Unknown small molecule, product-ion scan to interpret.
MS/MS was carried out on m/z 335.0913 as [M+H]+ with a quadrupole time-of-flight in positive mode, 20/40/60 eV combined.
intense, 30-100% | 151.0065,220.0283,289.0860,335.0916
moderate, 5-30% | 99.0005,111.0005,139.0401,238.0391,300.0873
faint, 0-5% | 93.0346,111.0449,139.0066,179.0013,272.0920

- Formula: C15H15ClN4O3
- 2D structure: C(=O)(c1nc(C)n(-c2ccc(Cl)cc2)n1)N1CCCC1C(=O)O
